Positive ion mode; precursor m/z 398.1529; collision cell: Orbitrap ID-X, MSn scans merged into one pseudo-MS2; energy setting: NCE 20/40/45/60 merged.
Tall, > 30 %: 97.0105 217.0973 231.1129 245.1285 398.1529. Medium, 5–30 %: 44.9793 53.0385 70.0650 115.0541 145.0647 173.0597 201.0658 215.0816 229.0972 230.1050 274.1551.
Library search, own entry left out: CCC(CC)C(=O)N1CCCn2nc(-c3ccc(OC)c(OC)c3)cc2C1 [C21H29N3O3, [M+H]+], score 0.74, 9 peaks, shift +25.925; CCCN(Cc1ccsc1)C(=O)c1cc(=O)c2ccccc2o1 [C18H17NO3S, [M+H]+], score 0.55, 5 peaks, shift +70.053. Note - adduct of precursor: [M+H]+. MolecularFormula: C21H23N3O3S. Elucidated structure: c1cc(-c2cc3n(n2)CCCN(C(=O)Cc2cccs2)C3)cc(OC)c1OC.
